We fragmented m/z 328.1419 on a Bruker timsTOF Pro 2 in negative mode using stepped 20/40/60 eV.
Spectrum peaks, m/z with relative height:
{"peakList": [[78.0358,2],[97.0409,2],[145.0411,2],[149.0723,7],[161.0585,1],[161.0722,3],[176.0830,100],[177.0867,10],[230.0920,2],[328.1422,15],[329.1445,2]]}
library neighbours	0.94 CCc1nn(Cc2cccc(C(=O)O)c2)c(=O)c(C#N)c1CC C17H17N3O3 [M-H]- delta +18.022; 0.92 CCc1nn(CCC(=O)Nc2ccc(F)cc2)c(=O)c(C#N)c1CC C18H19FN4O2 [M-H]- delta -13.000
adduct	[M-H]-
formula	C16H19N5O3
fragments	176.0830 C9H10N3O-; 161.0722 C9H9N2O-; 149.0723 C8H9N2O-
smiles	CCc1nn(CCC(=O)Nc2cc(C)on2)c(=O)c(C#N)c1CC
name	3-(5-cyano-3,4-diethyl-6-oxo-1,6-dihydropyridazin-1-yl)-N-(5-methyl-1,2-oxazol-3-yl)propanamide
